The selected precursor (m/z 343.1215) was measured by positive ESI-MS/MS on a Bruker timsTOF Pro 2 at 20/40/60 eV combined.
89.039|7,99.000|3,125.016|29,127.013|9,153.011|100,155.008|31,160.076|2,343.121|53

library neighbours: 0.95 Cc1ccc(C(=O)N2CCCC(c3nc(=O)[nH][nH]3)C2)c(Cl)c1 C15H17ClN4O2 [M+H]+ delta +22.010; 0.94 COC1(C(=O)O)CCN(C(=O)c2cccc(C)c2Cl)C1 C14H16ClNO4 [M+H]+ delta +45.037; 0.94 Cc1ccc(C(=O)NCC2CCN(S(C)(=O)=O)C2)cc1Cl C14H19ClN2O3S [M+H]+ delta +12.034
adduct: [M+H]+
candidate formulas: C19H19ClN2O2 (+2.1 ppm), C18H19N2O3P (+2.6 ppm), C15H25Cl2FO3 (-6.6 ppm); 78 CHNOPSFCl formulas within 10 ppm
formula: C19H19ClN2O2
fragments: 153.011 C8H6ClO+, 125.016 C7H6Cl+, 89.039 C7H5+
groups: amide; benzene ring; pyridine; piperidine; aryl chloride
smiles: Cc1ccc(C(=O)N2CC3CC(C2)c2cccc(=O)n2C3)c(Cl)c1
name: (1R,9S)-11-(2-chloro-4-methylbenzoyl)-7,11-diazatricyclo[7.3.1.0,2,7]trideca-2,4-dien-6-one
